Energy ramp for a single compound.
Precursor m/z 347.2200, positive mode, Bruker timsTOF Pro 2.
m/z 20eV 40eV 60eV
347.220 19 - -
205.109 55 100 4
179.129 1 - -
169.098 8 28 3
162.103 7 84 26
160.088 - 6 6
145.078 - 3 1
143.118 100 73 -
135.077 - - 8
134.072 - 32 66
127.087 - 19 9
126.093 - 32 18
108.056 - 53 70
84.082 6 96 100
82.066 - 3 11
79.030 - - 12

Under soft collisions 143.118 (C7H15N2O+) leads; under hard collisions 84.082 (C5H10N+) leads.
Which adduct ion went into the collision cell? [M+H]+
So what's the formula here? C17H26N6O2
Putative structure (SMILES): CC(=O)NC1CCCN(C(=O)NC2CCN(c3ncccn3)CC2)C1
